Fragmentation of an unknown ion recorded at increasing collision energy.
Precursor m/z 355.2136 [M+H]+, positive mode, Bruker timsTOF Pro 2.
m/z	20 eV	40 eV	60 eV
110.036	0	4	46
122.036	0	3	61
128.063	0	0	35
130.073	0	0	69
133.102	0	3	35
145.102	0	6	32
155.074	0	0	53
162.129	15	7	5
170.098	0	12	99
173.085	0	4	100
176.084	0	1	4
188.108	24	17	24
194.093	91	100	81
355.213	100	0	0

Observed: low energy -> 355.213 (C20H27N4O2+) base peak; high energy -> 173.085 (C9H9N4+) base peak.
Q: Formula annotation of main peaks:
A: 194.093 C9H12N3O2+; 188.108 C12H14NO+; 173.085 C9H9N4+; 170.098 C12H12N+; 162.129 C11H16N+; 155.074 C11H9N+; 145.102 C11H13+; 133.102 C10H13+
Q: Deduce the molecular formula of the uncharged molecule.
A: C20H26N4O2
Q: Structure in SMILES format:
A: Cc1cc(C)c2c(c1)CCN(C(=O)Nc1ccnn1CC1CCOC1)C2
